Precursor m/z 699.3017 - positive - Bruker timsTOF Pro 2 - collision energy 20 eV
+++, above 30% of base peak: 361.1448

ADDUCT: [2M+Na]+
FORMULA: C16H20F2N4O2
PRECURSOR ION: C32H40F4N8NaO4+
RDBE: 8
